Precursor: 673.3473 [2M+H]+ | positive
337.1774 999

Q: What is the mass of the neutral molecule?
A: 336.1699
Q: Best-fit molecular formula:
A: C18H20N6O
Q: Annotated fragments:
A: 337.1774 C18H21N6O+
Q: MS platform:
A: Bruker timsTOF Pro 2
Q: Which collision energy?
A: 20 eV
Q: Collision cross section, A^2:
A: 251.3
